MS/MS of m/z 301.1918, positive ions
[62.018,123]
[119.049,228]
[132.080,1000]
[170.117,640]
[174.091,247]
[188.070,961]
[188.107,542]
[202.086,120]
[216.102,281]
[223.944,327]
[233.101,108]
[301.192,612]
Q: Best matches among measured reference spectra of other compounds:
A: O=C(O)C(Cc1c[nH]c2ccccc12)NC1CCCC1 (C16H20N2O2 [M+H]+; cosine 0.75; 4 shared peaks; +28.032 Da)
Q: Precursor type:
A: [M+H]+
Q: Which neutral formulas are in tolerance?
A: C13H27F3N2S (-0.6 ppm), C18H24N2O2 (+2.5 ppm), C16H29O3P (-3.0 ppm); 11 CHNOPSFCl formulas within 5 ppm
Q: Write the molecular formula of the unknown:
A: C18H24N2O2
Q: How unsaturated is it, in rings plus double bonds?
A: 8
Q: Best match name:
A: N-(cyclohexylmethyl)tryptophan
Q: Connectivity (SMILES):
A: c1(CC(NCC2CCCCC2)C(=O)O)c[nH]c2ccccc12
Q: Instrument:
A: Orbitrap ID-X
Q: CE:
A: NCE 20%
